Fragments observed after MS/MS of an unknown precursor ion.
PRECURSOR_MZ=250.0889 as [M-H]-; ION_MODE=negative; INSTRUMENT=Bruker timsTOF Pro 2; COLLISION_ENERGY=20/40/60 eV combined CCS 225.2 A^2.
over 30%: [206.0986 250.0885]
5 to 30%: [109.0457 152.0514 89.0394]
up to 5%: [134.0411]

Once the [M-H]- adduct is accounted for, M = 250.0889 + 1.0073 = 251.0962 Da.
formula_candidates=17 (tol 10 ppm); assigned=C13H14FNO3; error=+1.6 ppm; rdbe=7
So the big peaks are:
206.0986 C12H13FNO-, loss of carbon dioxide (CO2)
152.0514 C8H7FNO-, loss of C5H6O2
109.0457 C7H6F-, loss of C6H7NO3
89.0394 C7H5-, loss of C6H8FNO3
Substructure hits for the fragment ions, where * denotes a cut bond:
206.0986 *C1CCN(C(=O)c2ccc(C)c(F)c2)C1
152.0514 *N(*)C(=O)c1ccc(C)c(F)c1
109.0457 *c1ccc(C)c(F)c1
89.0394 *c1ccc(C)c(*)c1
Structure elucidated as Cc1ccc(C(=O)N2CCC(C(=O)O)C2)cc1F; its formula is C13H14FNO3.
